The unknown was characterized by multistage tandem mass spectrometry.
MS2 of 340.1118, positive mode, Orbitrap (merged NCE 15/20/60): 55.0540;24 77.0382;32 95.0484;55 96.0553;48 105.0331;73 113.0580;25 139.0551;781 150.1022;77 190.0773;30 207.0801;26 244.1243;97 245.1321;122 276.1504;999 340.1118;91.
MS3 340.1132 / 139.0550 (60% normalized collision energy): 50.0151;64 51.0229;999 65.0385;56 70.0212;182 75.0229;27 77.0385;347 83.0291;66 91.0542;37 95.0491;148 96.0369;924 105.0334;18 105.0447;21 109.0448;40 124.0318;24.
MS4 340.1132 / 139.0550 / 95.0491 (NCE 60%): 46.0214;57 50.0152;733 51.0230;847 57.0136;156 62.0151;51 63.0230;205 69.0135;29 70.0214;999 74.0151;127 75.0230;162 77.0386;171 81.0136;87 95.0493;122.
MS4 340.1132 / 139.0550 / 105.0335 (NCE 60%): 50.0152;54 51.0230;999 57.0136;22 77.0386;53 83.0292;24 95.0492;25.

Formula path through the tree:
C15H19FN3O3S+, minus C7H11N3O2S gives C8H8FO+, minus C2HF gives C6H7O+
C15H19FN3O3S+, minus C7H11N3O2S gives C8H8FO+, minus CH3F gives C7H5O+
1. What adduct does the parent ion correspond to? [M+H]+
2. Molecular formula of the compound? C15H18FN3O3S
3. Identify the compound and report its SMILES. COc1ccc(CS(=O)(=O)c2nnc3n2CCCCC3)cc1F
